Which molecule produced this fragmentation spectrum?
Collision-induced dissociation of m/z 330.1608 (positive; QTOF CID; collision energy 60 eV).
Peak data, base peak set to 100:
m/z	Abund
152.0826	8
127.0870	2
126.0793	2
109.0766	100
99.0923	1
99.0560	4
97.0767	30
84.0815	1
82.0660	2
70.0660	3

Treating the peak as [M+H]+ leaves a neutral of 330.1608 - 1.0073 = 329.1535 Da.
Accurate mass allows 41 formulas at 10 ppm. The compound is C13H23N5O3S (+4.1 ppm, 5 rings plus double bonds).
Product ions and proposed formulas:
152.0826 C7H10N3O+, loss of C6H14N2O2S
109.0766 C6H9N2+, loss of C7H15N3O3S
99.0560 C4H7N2O+, loss of C9H17N3O2S
97.0767 C5H9N2+, loss of C8H15N3O3S
Structural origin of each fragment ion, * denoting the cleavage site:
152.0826 *C(=O)NCc1cnn(C)c1C
109.0766 *Cc1cnn(C)c1C
97.0767 *c1cnn(C)c1C
Identified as O=S(C)(=O)N1CCCN(C(=O)NCc2cnn(C)c2C)CC1 (molecular formula C13H23N5O3S).
